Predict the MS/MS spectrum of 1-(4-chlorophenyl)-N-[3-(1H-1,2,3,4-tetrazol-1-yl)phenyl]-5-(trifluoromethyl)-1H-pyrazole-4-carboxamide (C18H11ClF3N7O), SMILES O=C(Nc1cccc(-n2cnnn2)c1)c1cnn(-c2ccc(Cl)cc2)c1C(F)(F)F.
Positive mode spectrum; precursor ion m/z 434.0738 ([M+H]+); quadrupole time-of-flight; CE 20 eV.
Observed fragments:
- BIG PEAKS [30-100%]: 273.0040 [C11H5ClF3N2O+]; 366.0554; 386.0618; 434.0744 [C18H12ClF3N7O+]
- MID-SIZE PEAKS [5-30%]: 346.0480; 391.0565; 406.0675
CCS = 209.6
